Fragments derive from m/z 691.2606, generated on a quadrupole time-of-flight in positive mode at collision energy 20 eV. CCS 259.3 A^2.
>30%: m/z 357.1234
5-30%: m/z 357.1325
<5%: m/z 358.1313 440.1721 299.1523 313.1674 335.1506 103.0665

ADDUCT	[2M+Na]+
NEUTRAL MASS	334.1351
FORMULA	C17H22N2O3S
